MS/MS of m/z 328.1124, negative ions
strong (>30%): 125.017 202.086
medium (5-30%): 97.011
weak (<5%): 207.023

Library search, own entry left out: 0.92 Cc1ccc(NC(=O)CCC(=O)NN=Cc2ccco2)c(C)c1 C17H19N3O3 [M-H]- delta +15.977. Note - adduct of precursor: [M-H]-. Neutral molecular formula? C17H19N3O2S. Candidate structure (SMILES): Cc1ccc(NC(=O)CCC(=O)NN=Cc2cccs2)cc1C. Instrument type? Orbitrap ID-X. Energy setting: 20% (normalized).
